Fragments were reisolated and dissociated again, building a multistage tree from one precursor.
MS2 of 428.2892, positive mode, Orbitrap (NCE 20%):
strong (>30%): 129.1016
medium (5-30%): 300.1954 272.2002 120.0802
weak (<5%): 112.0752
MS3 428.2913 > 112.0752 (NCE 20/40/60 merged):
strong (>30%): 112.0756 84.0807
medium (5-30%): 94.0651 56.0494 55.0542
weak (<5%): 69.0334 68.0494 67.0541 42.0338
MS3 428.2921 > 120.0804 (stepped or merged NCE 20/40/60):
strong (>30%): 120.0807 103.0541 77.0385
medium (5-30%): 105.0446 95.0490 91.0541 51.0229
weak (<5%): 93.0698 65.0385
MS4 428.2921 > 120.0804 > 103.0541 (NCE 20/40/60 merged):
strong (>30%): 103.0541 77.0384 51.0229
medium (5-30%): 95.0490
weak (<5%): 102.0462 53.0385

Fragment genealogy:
C25H38N3O3+ -(C19H28N2O2)-> C6H10NO+
C25H38N3O3+ -(C17H28N2O3)-> C8H10N+ -(H3N)-> C8H7+
Adduct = [M+H]+
Formula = C25H37N3O3
Smiles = CC(C)C1CCC(C(=O)NC(Cc2ccccc2)C(=O)N2CCC(C(N)=O)CC2)CC1
